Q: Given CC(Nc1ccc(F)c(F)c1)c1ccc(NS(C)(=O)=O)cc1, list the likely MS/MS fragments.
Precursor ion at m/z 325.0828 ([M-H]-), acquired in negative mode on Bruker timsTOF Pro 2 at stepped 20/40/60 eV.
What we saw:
76.971 4 CHO2S-
88.020 7
108.026 6
117.059 19
118.067 20 C8H8N-
128.032 68 C6H4F2N-
181.019 3
196.044 100 C9H10NO2S-
325.083 37 C15H15F2N2O2S-
